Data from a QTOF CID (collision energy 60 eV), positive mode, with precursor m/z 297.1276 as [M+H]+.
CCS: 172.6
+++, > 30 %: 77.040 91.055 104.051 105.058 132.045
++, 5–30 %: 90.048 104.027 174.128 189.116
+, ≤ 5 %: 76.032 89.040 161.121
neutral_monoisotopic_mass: 296.1195
Report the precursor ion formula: C14H21N2O3S+
Peak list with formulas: 132.045 C8H6NO+, 105.058 C7H7N+, 104.051 C7H6N+, 104.027 C7H4O+, 91.055 C7H7+
Give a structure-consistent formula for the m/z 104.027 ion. C7H4O+
Which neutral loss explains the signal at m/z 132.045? C6H15NO2S
Class-specific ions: 91.055 = benzyl/tropylium
Predicted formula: C14H20N2O3S
Ring/double-bond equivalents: 6
Contained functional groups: amide; sulfonamide; benzene ring; piperidine
Connectivity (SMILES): CS(=O)(=O)NCc1ccc(C(=O)N2CCCCC2)cc1
Name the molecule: N-{[4-(piperidine-1-carbonyl)phenyl]methyl}methanesulfonamide
